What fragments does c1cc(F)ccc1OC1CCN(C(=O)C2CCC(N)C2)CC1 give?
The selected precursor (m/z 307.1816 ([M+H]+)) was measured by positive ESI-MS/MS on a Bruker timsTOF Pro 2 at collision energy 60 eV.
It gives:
67.056	0.11 "C5H7+"
77.039	0.07
82.066	0.06 "C5H8N+"
84.081	1.00 "C5H10N+"
94.066	0.05
95.030	0.17 "C6H4F+"
95.050	0.10
97.045	0.14 "C6H6F+"
103.055	0.08 "C8H7+"
109.045	0.08 "C7H6F+"
112.076	0.48 "C6H10NO+"
113.041	0.06 "C6H6FO+"
123.062	0.12 "C8H8F+"
124.076	0.05
125.040	0.18 "C7H6FO+"
133.045	0.07 "C9H6F+"
136.077	0.06
151.055	0.07 "C9H8FO+"
164.107	0.05 "C10H14NO+"
178.123	0.06 "C11H16NO+"
